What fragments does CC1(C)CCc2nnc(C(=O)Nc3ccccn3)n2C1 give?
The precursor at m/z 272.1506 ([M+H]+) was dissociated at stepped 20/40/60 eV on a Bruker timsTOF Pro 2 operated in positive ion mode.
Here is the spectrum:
above 30% of base peak:
78.0339	121.0402	152.1189	272.1512
5-30%:
96.0560	110.0718
below 5%:
82.0401	83.0480
CCS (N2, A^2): 162.5
